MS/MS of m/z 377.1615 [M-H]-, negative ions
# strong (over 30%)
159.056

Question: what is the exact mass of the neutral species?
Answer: 378.1692
Question: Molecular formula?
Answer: C21H22N4O3
Question: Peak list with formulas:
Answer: 159.056 C9H7N2O-
Question: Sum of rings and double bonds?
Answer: 13
Question: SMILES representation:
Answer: O=C(Cc1n[nH]c(=O)c2ccccc12)Nc1ccc(CN2CCOCC2)cc1
Question: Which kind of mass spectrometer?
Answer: Bruker timsTOF Pro 2
Question: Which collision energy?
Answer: 40 eV
Question: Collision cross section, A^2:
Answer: 203.2
